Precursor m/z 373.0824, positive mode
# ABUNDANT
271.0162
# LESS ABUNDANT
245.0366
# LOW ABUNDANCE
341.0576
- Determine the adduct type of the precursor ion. [M+H]+
- Elemental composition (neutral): C16H15F3N2O3S
- Which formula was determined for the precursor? C16H16F3N2O3S+
- What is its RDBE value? 9
- Write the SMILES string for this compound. CCC(C(=O)Nc1nc(-c2c(F)cc(F)cc2F)c(C)s1)C(=O)OC
- MS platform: Orbitrap ID-X
- Which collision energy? 30% (normalized)
